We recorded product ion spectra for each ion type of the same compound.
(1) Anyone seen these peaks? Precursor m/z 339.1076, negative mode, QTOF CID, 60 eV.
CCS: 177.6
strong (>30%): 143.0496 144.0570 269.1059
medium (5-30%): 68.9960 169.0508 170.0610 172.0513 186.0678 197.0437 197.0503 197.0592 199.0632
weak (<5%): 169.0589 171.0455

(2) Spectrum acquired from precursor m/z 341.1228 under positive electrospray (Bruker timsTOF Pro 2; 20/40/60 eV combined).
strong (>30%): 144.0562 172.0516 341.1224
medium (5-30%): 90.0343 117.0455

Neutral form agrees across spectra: 340.1149 from 339.1076 as [M-H]-; 340.1155 from 341.1228 as [M+H]+.
What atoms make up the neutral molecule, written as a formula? C15H15F3N4O2. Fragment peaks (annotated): from the [M+H]+ precursor, 144.0562 C8H6N3+; 90.0343 C6H4N+. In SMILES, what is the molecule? O=C(c1cccc(-c2ncn[nH]2)c1)N1CCCC(O)(C(F)(F)F)C1.
